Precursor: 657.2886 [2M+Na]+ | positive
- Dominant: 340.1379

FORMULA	C15H19N5O3
FRAGMENTS	340.1379 C15H19N5NaO3+
INSTRUMENT	Bruker timsTOF Pro 2
COLLISION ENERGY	20 eV
CCS	234.8
